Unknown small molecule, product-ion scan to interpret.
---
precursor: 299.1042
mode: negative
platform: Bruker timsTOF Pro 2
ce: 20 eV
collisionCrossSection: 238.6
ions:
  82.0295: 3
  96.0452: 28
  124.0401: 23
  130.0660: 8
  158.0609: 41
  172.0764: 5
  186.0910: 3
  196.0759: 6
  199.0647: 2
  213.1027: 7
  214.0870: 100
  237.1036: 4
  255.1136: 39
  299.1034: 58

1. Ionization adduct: [M-H]-
2. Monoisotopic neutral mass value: 300.1110
3. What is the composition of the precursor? C16H15N2O4-
4. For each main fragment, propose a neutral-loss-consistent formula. 255.1136 C15H15N2O2-, 214.0870 C13H12NO2-, 158.0609 C10H8NO-, 124.0401 C6H6NO2-, 96.0452 C5H6NO-
5. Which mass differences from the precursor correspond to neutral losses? CO2 (carbon dioxide) to 255.1136
6. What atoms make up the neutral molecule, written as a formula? C16H16N2O4
7. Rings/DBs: 10
8. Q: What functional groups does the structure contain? carboxylic acid, amide, benzene ring
9. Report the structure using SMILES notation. OC(=O)C1Cc2ccccc2CN1C(=O)c1oc(C)nc1C
